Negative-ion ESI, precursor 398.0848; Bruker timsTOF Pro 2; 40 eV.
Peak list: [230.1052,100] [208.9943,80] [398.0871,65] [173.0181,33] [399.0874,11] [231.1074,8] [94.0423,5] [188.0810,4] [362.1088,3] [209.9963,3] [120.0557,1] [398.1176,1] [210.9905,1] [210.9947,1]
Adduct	[M-H]-
Neutral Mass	399.0921
Candidate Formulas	C19H18ClN5OS (0.0 ppm), C16H13N7O6 (-1.6 ppm), C15H21Cl2F2N3O3 (-1.8 ppm), C17H19FNO7P (+9.4 ppm); 181 CHNOPSFCl formulas within 10 ppm
Formula	C19H18ClN5OS
Fragments	362.1088 C19H16N5OS-, 208.9943 C9H6ClN2S-, 188.0810 C10H10N3O-, 173.0181 C9H5N2S-
Neutral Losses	ClH (hydrogen chloride) to 362.1088
Smiles	O=C(Nc1nc(-c2ccccc2Cl)cs1)C1CCN(c2cnccn2)CC1
